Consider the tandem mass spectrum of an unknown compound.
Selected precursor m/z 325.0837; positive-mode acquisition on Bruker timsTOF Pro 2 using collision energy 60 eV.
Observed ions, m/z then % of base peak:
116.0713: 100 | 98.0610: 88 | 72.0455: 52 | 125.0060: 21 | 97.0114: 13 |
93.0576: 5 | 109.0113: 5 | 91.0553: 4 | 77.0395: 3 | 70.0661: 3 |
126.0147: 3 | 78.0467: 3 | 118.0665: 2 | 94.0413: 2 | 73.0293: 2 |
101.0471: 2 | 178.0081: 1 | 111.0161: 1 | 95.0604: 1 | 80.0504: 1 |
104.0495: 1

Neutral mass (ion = [M+H]+): 325.0837 - 1.0073 = 324.0764 Da.
Mass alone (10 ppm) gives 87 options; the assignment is C12H15F3N2O3S, error +2.7 ppm, RDBE 5.
Key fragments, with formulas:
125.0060 C6H5OS+, loss of C6H11F3N2O2
116.0713 C5H10NO2+, loss of C7H6F3NOS
98.0610 C5H8NO+, loss of C7H8F3NO2S
72.0455 C3H6NO+, loss of C9H10F3NO2S
70.0661 C4H8N+, loss of C8H8F3NO3S
Hit: 2-hydroxy-N-(2-{[oxo(phenyl)(trifluoromethyl)-lambda6-sulfanylidene]amino}ethyl)propanamide, C12H15F3N2O3S, CC(O)C(=O)NCCN=S(=O)(c1ccccc1)C(F)(F)F
